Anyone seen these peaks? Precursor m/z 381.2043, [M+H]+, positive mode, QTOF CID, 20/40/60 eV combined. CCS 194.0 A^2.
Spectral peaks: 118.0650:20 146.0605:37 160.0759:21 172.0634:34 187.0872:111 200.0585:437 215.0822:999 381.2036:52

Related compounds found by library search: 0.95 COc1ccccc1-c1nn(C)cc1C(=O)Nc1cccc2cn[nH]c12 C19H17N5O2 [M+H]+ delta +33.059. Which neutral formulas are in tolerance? C13H29F4N4O2P (+1.6 ppm), C20H24N6O2 (+2.5 ppm), C21H29FO5 (-7.6 ppm); 62 CHNOPSFCl formulas within 10 ppm. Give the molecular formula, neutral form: C20H24N6O2. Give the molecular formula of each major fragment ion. 215.0822 C12H11N2O2+, 187.0872 C11H11N2O+. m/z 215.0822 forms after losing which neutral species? C8H14N4. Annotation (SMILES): C(=O)(c1cn(C)nc1-c1ccccc1OC)N1CCC(Cn2cncn2)CC1. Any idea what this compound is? 1-[3-(2-methoxyphenyl)-1-methyl-1H-pyrazole-4-carbonyl]-4-[(1H-1,2,4-triazol-1-yl)methyl]piperidine.
